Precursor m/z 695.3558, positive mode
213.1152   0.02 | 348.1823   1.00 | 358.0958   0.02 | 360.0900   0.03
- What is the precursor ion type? [2M+H]+
- Formula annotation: C20H21N5O
- Precursor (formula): C40H43N10O2+
- Determine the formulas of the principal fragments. 348.1823 C20H22N5O+
- Annotated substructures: amide, nitrile, benzene ring, piperidine, pyrrolidine
- Structure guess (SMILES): CN(C(=O)c1ccccc1)C1CC2CCC(C1)N2c1cnc(C#N)cn1
- Name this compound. N-[8-(5-cyanopyrazin-2-yl)-8-azabicyclo[3.2.1]octan-3-yl]-N-methylbenzamide
- Instrument: Bruker timsTOF Pro 2
- Which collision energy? 20 eV
- Collision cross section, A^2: 246.5
